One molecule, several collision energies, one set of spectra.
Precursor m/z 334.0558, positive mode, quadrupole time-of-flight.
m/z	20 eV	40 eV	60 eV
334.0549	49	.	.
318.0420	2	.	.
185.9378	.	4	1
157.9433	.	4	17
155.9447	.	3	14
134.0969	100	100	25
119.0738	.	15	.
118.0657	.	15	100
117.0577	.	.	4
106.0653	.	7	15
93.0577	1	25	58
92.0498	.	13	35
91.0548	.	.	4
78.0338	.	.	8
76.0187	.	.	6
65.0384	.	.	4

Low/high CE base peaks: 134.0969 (C9H12N+) / 118.0657 (C8H8N+).
Adduct: [M+H]+
Formula: C15H16BrN3O
Smiles: CC(C)C(NC(=O)c1cncc(Br)c1)c1ccccn1
